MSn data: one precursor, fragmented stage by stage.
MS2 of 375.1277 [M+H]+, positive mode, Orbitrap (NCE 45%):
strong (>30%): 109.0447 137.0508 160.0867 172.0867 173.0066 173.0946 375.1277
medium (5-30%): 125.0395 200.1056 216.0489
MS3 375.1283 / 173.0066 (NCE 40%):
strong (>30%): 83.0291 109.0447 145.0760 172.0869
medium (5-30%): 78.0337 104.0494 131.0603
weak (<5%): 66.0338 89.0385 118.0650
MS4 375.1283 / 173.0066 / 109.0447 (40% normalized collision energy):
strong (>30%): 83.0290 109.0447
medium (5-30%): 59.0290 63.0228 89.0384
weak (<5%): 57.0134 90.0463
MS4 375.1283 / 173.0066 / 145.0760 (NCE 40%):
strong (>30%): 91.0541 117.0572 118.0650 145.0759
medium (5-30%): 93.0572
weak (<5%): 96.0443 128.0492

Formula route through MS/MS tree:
C18H20FN4O2S+, minus C11H14N4 gives C7H6FO2S+, minus O2S gives C7H6F+
Proposed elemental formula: C18H19FN4O2S
What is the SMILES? C(Cn1nc(-c2cccnc2)cc1C)NS(=O)(=O)c1ccc(F)cc1C
